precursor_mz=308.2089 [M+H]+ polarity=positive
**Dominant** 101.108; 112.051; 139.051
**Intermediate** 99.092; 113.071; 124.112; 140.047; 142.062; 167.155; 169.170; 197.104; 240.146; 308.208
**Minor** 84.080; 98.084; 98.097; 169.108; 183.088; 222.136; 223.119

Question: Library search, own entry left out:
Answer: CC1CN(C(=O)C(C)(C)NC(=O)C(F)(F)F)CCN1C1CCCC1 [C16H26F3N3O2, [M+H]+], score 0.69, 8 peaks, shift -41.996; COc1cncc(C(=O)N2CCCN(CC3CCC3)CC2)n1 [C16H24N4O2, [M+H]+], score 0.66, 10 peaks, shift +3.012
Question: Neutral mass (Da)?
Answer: 307.2008
Question: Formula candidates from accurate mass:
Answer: C15H25N5O2 (+2.6 ppm), C13H30N3O3P (-2.8 ppm), C15H33NOS2 (+4.1 ppm), C12H29N5O2S (-8.4 ppm); 9 CHNOPSFCl formulas within 10 ppm
Question: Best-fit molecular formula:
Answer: C15H25N5O2
Question: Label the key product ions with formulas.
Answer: 240.146 C10H18N5O2+, 197.104 C8H13N4O2+, 169.170 C10H21N2+, 142.062 C5H8N3O2+, 140.047 C5H6N3O2+, 124.112 C8H14N+, 112.051 C4H6N3O+, 101.108 C5H13N2+
Question: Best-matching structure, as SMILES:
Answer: Cn1cnn(CC(=O)N2CCCN(C3CCCC3)CC2)c1=O
Question: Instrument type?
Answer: Bruker timsTOF Pro 2
Question: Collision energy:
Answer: 40 eV
Question: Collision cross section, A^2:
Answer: 166.1
